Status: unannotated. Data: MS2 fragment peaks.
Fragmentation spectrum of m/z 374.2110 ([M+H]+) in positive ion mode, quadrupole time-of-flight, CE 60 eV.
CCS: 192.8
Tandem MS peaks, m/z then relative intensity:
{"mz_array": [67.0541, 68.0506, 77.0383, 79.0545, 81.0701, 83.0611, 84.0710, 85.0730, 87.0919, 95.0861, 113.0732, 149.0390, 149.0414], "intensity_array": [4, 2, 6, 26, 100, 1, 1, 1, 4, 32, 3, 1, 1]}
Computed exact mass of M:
373.2035
Assign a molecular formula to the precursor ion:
C17H32N3O4S+
Fragment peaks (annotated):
95.0861 C7H11+; 87.0919 C4H11N2+; 81.0701 C6H9+; 79.0545 C6H7+; 67.0541 C5H7+
What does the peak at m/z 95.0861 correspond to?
C7H11+
Precursor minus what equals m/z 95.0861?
C10H21N3O4S
Suggest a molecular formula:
C17H31N3O4S
rdbe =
4
Structural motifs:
sulfonamide, carbamate, piperazine
Compound:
ethyl 4-({1,7,7-trimethylbicyclo[2.2.1]heptan-2-yl}sulfamoyl)piperazine-1-carboxylate
Compound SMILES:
CCOC(=O)N1CCN(S(=O)(=O)NC2CC3CCC2(C)C3(C)C)CC1
